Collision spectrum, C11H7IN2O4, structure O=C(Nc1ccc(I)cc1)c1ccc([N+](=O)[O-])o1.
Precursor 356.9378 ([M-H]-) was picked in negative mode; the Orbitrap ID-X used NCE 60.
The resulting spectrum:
41.9981 = 5 / 45.9930 = 100 / 65.0028 = 69 / 112.0035 = 4 / 126.9046 = 14.
